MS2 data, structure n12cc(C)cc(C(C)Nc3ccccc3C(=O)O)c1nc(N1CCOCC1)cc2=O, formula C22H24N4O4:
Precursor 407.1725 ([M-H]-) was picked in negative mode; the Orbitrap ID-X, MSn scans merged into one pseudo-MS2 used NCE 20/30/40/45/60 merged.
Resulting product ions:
92.050=12 [C6H6N-], 109.077=6, 131.061=6 [C8H7N2-], 177.067=15, 193.077=8, 194.084=23, 200.082=5 [C11H10N3O-], 209.108=66, 244.108=12 [C13H14N3O2-], 246.124=15 [C13H16N3O2-], 363.181=6 [C21H23N4O2-], 407.171=100 [C22H23N4O4-]
